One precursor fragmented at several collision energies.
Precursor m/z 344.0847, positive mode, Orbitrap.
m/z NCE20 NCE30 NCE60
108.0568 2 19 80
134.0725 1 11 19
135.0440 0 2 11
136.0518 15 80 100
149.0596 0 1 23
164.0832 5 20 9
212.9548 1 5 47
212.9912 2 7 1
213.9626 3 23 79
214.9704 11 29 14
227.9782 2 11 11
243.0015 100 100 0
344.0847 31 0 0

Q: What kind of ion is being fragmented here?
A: [M+H]+
Q: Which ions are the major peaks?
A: 243.0015 C10H12BrO2+; 227.9782 C9H9BrO2+; 214.9704 C8H8BrO2+; 213.9626 C8H7BrO2+; 212.9548 C8H6BrO2+; 164.0832 C10H12O2+; 149.0596 C9H9O2+; 134.0725 C9H10O+
Q: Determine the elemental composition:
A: C15H22BrNO3
Q: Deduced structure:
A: CCOc1c(CNCC2CCCO2)cc(Br)cc1OC
Q: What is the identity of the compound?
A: N-(5-bromo-2-ethoxy-3-methoxybenzyl)-N-(tetrahydro-2-furanylmethyl)amine
